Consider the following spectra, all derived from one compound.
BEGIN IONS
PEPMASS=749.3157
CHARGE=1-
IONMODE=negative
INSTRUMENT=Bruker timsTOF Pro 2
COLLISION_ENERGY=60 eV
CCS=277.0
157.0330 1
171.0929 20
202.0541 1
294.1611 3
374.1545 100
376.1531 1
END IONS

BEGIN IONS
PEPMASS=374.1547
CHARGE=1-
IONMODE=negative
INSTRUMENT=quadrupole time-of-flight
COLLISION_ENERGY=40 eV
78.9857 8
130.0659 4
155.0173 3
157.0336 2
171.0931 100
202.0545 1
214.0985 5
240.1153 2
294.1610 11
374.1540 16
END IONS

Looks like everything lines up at 375.1615 from 749.3157 as [2M-H]-; 375.1620 from 374.1547 as [M-H]- neutral.
formula	C19H25N3O3S
fragments	from the [M-H]- precursor, 294.1610 C18H20N3O-; 214.0985 C12H12N3O-; 171.0931 C11H11N2-; 78.9857 CH3O2S-
smiles	Cc1ccc(-c2cc(C(=O)NC3CCC(S(C)(=O)=O)CC3)[nH]n2)cc1C
